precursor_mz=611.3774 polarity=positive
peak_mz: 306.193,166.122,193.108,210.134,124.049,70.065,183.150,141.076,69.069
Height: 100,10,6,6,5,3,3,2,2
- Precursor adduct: [2M+H]+
- Which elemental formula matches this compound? C15H23N5O2
- What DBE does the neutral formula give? 7
- Which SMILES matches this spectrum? Cc1n[nH]c(CC(=O)NC2CC(NC(=O)C3CCCC3)C2)n1
- MS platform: Bruker timsTOF Pro 2
- Which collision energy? stepped 20/40/60 eV
- Collision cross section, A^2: 258.5
